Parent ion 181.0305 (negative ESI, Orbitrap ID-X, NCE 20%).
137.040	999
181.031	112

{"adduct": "[M-H]-", "formula": "C9H7FO3", "groups": "carboxylic acid, benzene ring, aryl fluoride", "smiles": "O=C(O)C1Cc2cccc(F)c2O1"}
